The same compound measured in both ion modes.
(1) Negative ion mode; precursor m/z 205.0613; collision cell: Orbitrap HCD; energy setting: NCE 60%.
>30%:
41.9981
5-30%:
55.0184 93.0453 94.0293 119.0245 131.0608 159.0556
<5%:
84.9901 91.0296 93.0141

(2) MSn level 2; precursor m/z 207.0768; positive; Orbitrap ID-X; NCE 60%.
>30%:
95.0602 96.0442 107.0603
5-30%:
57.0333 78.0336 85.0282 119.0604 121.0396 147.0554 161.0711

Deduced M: 206.0686 from 205.0613 as [M-H]-; 206.0695 from 207.0768 as [M+H]+.
formula	C10H10N2O3
fragments	from the [M-H]- precursor, 159.0556 C9H7N2O-; 119.0245 C6H3N2O-; 94.0293 C5H4NO-; 55.0184 C3H3O-; 41.9981 CNO-
smiles	CC1(C(=O)O)CC(=O)N=C2C=CC=CN21
